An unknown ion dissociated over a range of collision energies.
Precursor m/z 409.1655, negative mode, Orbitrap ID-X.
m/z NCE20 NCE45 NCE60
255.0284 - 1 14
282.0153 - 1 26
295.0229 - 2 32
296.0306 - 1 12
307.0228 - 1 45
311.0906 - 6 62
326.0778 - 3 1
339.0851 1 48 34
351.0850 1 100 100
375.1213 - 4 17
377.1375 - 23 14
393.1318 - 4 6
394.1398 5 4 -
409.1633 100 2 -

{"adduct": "[M-H]-", "fragments": "377.1375 C23H21O5-, 375.1213 C23H19O5-, 339.0851 C19H15O6-, 311.0906 C18H15O5-, 255.0284 C14H7O5-", "formula": "C24H26O6", "smiles": "COc1c(O)cc2c(=O)c3c(O)cc(O)c(CC=C(C)C)c3oc2c1CC=C(C)C", "name": "Cratoxyarborenone E", "main_family": "Hypericaceae"}
